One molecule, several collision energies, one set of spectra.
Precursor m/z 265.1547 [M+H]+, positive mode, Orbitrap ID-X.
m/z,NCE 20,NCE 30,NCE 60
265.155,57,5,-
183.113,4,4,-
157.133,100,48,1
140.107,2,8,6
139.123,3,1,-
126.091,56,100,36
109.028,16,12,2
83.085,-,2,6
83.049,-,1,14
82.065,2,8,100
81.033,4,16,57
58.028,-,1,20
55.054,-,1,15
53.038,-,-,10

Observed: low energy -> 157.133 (C8H17N2O+) base peak; high energy -> 82.065 (C5H8N+) base peak.
{"fragments": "157.133 C8H17N2O+, 126.091 C7H12NO+, 109.028 C6H5O2+, 83.049 C5H7O+, 82.065 C5H8N+, 81.033 C5H5O+, 58.028 C2H4NO+, 55.054 C4H7+", "formula": "C14H20N2O3", "smiles": "N1(C(=O)Cc2ccoc2)CCC(CC(=O)NC)CC1"}
